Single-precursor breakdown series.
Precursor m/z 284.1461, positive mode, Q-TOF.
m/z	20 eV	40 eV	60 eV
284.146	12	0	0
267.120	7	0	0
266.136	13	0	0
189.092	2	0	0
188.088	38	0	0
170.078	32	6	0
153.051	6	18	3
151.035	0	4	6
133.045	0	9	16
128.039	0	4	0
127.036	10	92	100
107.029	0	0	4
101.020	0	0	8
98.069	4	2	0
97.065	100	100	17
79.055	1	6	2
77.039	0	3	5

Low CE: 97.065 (C6H9O+) most intense. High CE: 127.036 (C7H5F2+) most intense.
By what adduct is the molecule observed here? [M+H]+
Major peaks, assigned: 266.136 C15H18F2NO+; 188.088 C9H12F2NO+; 170.078 C9H10F2N+; 153.051 C9H7F2+; 133.045 C9H6F+; 127.036 C7H5F2+; 97.065 C6H9O+
Which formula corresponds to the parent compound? C15H19F2NO2
Structure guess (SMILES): CC1(C)CC1C(=O)NCC(O)Cc1ccc(F)cc1F
